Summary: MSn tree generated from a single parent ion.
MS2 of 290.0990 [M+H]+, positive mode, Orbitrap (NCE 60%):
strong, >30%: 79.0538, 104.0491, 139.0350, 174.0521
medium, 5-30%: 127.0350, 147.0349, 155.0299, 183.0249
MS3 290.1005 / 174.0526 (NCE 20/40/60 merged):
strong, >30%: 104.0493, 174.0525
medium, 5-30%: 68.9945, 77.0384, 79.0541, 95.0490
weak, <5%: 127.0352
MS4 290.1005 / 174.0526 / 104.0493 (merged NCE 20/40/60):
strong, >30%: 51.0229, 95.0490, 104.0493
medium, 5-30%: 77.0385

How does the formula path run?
C13H15F3NO3+, minus C5H8O3 gives C8H7F3N+
1. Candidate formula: C13H14F3NO3
2. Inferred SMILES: CCOC(=O)C(NC(C)=O)(c1ccccc1)C(F)(F)F
